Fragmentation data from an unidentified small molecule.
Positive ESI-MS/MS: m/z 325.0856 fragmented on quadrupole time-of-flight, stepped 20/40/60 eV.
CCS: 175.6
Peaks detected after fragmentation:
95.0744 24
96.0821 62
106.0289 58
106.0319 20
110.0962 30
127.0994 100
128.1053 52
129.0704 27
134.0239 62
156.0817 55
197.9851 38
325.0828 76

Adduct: [M+H]+
Formula: C14H16N2O5S
Groups: sulfonamide, benzene ring, morpholine
Smiles: O=c1[nH]c2ccc(S(=O)(=O)N3CCOCC3C3CC3)cc2o1
Name: 6-[(3-cyclopropylmorpholin-4-yl)sulfonyl]-2,3-dihydro-1,3-benzoxazol-2-one
